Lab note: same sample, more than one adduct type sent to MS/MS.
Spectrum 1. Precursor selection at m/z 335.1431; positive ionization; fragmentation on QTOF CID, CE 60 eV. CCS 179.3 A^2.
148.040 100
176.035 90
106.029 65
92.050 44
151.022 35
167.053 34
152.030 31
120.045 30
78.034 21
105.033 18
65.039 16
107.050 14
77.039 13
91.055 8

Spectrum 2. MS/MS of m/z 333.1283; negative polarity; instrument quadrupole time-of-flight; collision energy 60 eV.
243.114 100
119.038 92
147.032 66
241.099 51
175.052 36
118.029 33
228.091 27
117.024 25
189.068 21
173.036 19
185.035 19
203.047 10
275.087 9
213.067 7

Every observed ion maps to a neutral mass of 334.1358 from 335.1431 as [M+H]+, 334.1356 from 333.1283 as [M-H]-.
formula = C17H22N2O3S
fragments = from the [M+H]+ precursor, 176.035 C9H6NO3+; 151.022 C8H7OS+; 148.040 C8H6NO2+; 106.029 C6H4NO+; 92.050 C6H6N+
smiles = CCSC1CCCCN(C(=O)c2ccc3c(c2)OCC(=O)N3)C1
name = 7-[3-(ethylsulfanyl)azepane-1-carbonyl]-3,4-dihydro-2H-1,4-benzoxazin-3-one
